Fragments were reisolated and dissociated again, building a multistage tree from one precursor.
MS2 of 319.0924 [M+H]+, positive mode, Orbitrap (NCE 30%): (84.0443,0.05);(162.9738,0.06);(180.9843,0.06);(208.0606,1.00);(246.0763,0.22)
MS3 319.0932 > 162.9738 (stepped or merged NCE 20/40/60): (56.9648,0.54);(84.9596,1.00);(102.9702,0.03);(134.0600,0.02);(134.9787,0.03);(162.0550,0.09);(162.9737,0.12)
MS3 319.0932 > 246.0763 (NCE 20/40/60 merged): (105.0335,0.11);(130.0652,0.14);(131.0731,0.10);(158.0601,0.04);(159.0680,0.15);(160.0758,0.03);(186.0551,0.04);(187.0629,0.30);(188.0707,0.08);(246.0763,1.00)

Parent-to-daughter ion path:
C15H15N2O6+ -(C2H3NO2)-> C13H12NO4+
Formula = C15H14N2O6
Smiles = O=C(O)COc1cccc2c1CN(C1CCC(=O)NC1=O)C2=O
